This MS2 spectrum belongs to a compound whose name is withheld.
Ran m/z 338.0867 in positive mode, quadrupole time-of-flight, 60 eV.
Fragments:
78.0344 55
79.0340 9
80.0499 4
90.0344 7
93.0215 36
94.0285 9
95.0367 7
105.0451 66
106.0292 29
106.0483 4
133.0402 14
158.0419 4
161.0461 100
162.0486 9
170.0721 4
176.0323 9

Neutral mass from [M+H]+: 338.0867 - 1.0073 = 337.0794 Da.
Elemental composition C14H10F3N5O2 (+2.3 ppm, RDBE 11), picked from 83 formulas within 10 ppm.
Annotated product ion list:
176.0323 C7H5F3NO+, loss of C7H6N4O
161.0461 C7H5N4O+, loss of C7H6F3NO
133.0402 C7H5N2O+, loss of C7H6F3N3O
106.0292 C6H4NO+, loss of C8H7F3N4O
105.0451 C6H5N2+, loss of C8H6F3N3O2
80.0499 C5H6N+, loss of C9H5F3N4O2
78.0344 C5H4N+, loss of C9H7F3N4O2
Possible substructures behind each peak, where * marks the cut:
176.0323 *c1cccc(OCC(F)(F)F)n1
161.0461 *C(=O)Nc1ccc2[nH]nnc2c1
80.0499 *c1cccc(*)n1
78.0344 *c1cccc(*)n1
Record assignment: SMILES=O=C(Nc1ccc2[nH]nnc2c1)c1cccc(OCC(F)(F)F)n1; formula=C14H10F3N5O2
